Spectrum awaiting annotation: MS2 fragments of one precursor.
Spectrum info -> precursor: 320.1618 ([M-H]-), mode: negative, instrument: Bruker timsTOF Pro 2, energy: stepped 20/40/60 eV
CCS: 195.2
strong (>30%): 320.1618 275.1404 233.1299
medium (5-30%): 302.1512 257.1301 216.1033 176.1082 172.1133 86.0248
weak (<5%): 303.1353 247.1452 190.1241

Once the [M-H]- adduct is accounted for, M = 320.1618 + 1.0073 = 321.1691 Da.
Even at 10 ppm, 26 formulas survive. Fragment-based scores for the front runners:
C16H23N3O4 +0.7 ppm, 100%
C9H23N9O2S -1.4 ppm, 73%
C10H24N7O3P +3.9 ppm, 56%
C9H20FN9O3 +5.5 ppm, 56%
The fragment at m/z 172.1133 argues against C9H23N9O2S, since only C16H23N3O4 gives a fit, namely C12H14N-.
Highest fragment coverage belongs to C16H23N3O4, which deviates by +0.7 ppm and has RDBE 7.
Going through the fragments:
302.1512 C16H20N3O3-, loss of water (H2O)
275.1404 C15H19N2O3-, loss of formamide (or NH3 + CO) (CH3NO)
257.1301 C15H17N2O2-, loss of CH5NO2
233.1299 C13H17N2O2-, loss of C3H5NO2
216.1033 C13H14NO2-, loss of C3H8N2O2
176.1082 C11H14NO-, loss of C5H8N2O3
172.1133 C12H14N-, loss of C4H8N2O4
Annotation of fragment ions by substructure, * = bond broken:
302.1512 *C(CNC(=O)CNC(=O)c1ccc(C(C)(C)C)cc1)C(N)=O
275.1404 *C(O)CNC(=O)CNC(=O)c1ccc(C(C)(C)C)cc1
257.1301 *C(*)CNC(=O)CNC(=O)c1ccc(C(C)(C)C)cc1
233.1299 *NC(=O)CNC(=O)c1ccc(C(C)(C)C)cc1
Pretty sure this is CC(C)(C)c1ccc(C(=O)NCC(=O)NCC(O)C(N)=O)cc1 - formula checks out as C16H23N3O4.
Stereochemistry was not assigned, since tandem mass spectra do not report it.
